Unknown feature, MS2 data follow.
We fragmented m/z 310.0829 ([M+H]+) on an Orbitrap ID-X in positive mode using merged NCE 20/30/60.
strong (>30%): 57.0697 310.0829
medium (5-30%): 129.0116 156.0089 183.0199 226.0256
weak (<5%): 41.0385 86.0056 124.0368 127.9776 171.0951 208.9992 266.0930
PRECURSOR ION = C11H15F3N3O2S+
FRAGMENTS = 183.0199 C5H6F3N2S+; 129.0116 C4H5N2OS+; 57.0697 C4H9+
FORMULA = C11H14F3N3O2S
SMILES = CC(C)(C)C(=O)NC1(C(F)(F)F)N=C2SCCN2C1=O
